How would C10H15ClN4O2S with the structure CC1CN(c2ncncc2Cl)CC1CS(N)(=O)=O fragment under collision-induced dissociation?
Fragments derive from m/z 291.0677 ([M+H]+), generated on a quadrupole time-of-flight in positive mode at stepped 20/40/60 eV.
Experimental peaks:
strong (>30%): 176.1183 [C10H14N3+] 291.0682 [C10H16ClN4O2S+]
medium (5-30%): 113.9983 [C4H3ClN2+] 130.0164 [C4H5ClN3+] 134.0714 [C7H8N3+] 142.0177 [C5H5ClN3+] 143.0265 155.0252 160.0874 [C9H10N3+] 170.0481 [C7H9ClN3+] 196.0644 [C9H11ClN3+]
CCS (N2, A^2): 160.4
